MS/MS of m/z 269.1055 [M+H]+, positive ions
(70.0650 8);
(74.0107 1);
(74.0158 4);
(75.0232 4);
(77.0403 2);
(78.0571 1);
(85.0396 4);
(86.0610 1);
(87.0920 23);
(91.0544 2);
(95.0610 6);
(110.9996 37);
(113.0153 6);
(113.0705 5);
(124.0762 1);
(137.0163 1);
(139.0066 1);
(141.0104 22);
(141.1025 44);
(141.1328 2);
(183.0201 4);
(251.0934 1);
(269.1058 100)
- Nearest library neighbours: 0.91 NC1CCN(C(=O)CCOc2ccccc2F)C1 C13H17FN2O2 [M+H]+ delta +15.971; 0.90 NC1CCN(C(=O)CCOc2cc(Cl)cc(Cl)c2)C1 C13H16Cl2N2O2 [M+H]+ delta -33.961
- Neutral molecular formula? C13H17ClN2O2
- What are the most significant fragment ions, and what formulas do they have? 141.1025 C7H13N2O+; 141.0104 C7H6ClO+; 113.0705 C5H9N2O+; 113.0153 C6H6Cl+; 110.9996 C6H4Cl+; 95.0610 C5H7N2+; 87.0920 C4H11N2+; 70.0650 C4H8N+
- Hallmark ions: 70.0650 = pyrrolinium (proline/pyrrolidine immonium)
- What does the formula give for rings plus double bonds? 6
- Can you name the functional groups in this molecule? amide; primary amine; benzene ring; pyrrolidine; aryl chloride
- Structure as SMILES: NC1CCN(C(=O)CCOc2cccc(Cl)c2)C1
- Exam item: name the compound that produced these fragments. 1-[(3R)-3-aminopyrrolidin-1-yl]-3-(3-chlorophenoxy)propan-1-one
- Instrument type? Bruker timsTOF Pro 2
- Which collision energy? 20/40/60 eV combined
- Collision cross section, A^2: 164.7
